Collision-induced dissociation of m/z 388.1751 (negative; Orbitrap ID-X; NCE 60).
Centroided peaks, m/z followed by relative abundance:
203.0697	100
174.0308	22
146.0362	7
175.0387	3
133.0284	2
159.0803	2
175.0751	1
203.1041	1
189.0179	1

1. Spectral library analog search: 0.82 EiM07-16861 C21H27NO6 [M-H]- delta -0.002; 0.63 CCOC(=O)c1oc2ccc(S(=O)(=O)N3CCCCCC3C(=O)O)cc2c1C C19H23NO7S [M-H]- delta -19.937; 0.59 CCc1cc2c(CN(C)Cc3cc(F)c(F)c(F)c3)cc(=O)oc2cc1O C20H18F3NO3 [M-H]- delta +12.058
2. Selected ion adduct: [M-H]-
3. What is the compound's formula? C21H27NO6
4. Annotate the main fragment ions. 203.0697 C12H11O3-; 175.0387 C10H7O3-; 174.0308 C10H6O3-; 146.0362 C9H6O2-
5. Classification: Organic acids and derivatives > Carboxylic acids and derivatives
6. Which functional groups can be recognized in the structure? carboxylic acid, amide, benzene ring
7. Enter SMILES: CCCc1cc(=O)oc2cc(OC(C)C(=O)NC(CC(C)C)C(=O)O)ccc12
